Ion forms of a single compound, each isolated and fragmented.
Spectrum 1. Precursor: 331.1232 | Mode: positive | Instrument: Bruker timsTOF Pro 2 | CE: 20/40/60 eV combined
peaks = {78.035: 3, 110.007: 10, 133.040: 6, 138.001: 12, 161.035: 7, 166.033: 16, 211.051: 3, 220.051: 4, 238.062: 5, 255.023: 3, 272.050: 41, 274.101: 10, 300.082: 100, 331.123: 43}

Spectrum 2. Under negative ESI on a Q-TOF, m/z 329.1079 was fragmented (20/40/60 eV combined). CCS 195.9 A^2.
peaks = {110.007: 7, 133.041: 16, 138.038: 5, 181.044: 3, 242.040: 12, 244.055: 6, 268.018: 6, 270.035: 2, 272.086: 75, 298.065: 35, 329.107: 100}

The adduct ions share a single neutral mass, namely 330.1159 from 331.1232 as [M+H]+, 330.1152 from 329.1079 as [M-H]-.
FORMULA: C16H18N4O2S
FRAGMENTS: from the [M+H]+ precursor, 300.082 C15H14N3O2S+, 272.050 C13H10N3O2S+, 166.033 C8H8NOS+, 138.001 C6H4NOS+, 110.007 C5H4NS+
SMILES: CCSc1ccc(C(=O)Nc2cccc(NC(=O)NC)c2)cn1
